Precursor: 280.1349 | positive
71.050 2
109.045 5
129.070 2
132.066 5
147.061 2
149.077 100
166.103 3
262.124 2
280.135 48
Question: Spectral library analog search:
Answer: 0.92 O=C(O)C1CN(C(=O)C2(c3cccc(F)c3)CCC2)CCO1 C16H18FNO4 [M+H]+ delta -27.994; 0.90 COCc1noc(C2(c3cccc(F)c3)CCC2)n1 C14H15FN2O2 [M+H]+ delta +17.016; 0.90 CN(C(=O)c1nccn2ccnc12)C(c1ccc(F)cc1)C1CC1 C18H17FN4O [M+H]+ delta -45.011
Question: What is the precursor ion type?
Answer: [M+H]+
Question: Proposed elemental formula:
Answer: C15H18FNO3
Question: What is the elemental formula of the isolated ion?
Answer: C15H19FNO3+
Question: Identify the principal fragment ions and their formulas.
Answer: 149.077 C10H10F+; 132.066 C5H10NO3+; 109.045 C7H6F+
Question: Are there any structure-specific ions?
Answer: 109.045 = fluorobenzyl
Question: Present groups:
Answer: amide; alcohol; benzene ring; aryl fluoride
Question: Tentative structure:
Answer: O=C(NC1CC(c2ccccc2F)C1)C1(O)CCOC1
Question: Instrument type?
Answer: Bruker timsTOF Pro 2
Question: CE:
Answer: 20 eV
Question: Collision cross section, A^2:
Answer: 168.8
